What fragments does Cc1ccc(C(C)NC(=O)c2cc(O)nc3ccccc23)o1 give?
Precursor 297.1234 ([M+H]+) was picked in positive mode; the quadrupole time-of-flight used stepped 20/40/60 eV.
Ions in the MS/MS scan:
297.124 18
189.067 100
172.040 4
171.056 15
144.045 3
128.050 44
116.051 10
109.066 19
101.040 5
